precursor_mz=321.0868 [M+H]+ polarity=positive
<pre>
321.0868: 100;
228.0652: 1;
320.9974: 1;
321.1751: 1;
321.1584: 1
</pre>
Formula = C18H12N2O4
Smiles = c1c(NC(=O)c2ccco2)ccc(-c2nc3ccccc3o2)c1O
Instrument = Orbitrap ID-X
Collision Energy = NCE 20%
